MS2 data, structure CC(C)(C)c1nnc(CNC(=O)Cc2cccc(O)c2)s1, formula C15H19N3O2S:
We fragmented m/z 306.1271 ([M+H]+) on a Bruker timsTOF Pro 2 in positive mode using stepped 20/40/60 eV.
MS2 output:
m_z:77.040; height:7; annotation:C6H5+ | m_z:79.055; height:2; annotation:C6H7+ | m_z:87.002; height:9; annotation:C2H3N2S+ |
m_z:107.050; height:33; annotation:C7H7O+ | m_z:127.059; height:2 | m_z:143.065; height:41; annotation:C6H11N2S+ |
m_z:155.065; height:2; annotation:C7H11N2S+ | m_z:172.092; height:100; annotation:C7H14N3S+ | m_z:306.128; height:24; annotation:C15H20N3O2S+
CCS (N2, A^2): 176.9
